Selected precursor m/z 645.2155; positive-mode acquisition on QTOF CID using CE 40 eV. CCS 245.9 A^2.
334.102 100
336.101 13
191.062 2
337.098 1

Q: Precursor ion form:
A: [2M+Na]+
Q: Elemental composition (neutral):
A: C14H21N3OS2
Q: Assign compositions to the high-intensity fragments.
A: 334.102 C14H21N3NaOS2+
Q: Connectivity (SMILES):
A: Cc1nc(C2CCCN2C(=O)NCC2CCSC2)cs1
